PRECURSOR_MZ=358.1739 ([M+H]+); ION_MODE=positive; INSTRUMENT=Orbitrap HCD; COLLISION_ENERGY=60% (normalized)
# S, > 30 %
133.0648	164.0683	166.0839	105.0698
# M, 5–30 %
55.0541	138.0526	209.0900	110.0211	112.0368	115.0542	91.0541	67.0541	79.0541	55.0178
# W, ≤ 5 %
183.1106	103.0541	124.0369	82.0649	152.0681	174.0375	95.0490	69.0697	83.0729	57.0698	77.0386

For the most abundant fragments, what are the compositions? 166.0839 C7H11F3N+; 164.0683 C7H9F3N+; 133.0648 C9H9O+; 105.0698 C8H9+; 55.0541 C4H7+. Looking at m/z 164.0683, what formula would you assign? C7H9F3N+. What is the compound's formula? C17H22F3N3O2. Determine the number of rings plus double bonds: 7. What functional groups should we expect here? alcohol, tertiary amine, urea, benzene ring, pyrrolidine, trifluoromethyl. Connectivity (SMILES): O=C(NCC1CCN(CC(F)(F)F)C1)NC1c2ccccc2CC1O.
